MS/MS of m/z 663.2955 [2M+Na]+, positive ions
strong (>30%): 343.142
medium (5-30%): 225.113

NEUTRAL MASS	320.1525
FORMULA	C20H20N2O2
PRECURSOR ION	C40H40N4NaO4+
FRAGMENTS	343.142 C20H20N2NaO2+
INSTRUMENT	Bruker timsTOF Pro 2
COLLISION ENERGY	60 eV
CCS	259.4
